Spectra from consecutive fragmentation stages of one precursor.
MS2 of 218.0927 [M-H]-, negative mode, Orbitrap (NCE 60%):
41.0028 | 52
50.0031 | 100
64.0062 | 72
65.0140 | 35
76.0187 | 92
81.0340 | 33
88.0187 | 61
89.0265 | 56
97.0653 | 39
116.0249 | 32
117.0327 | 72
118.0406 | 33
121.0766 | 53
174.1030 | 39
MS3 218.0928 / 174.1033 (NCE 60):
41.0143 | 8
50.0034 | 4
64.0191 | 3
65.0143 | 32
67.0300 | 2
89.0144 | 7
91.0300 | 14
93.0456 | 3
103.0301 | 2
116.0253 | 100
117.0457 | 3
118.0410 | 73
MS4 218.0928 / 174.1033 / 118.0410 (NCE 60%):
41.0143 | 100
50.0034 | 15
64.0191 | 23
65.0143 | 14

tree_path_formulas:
C11H12N3O2-, minus CO2 gives C10H12N3-, minus C4H8 gives C6H4N3-
1. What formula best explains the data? C11H13N3O2
2. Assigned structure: CCC(C)n1ncc2cc(C(=O)O)cnc21
3. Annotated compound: 1-(butan-2-yl)-1H-pyrazolo[3,4-b]pyridine-5-carboxylic acid
